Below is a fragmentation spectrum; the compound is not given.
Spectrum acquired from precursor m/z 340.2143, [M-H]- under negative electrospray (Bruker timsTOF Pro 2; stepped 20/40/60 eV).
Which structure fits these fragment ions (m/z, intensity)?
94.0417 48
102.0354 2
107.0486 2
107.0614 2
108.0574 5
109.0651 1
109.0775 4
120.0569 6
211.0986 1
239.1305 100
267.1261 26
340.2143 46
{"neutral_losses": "C4H11N (diethylamine) to 267.1261", "formula": "C19H27N5O", "smiles": "CCN(CC)C(=O)C(c1ccccc1)N1CCC(c2nnc[nH]2)CC1"}
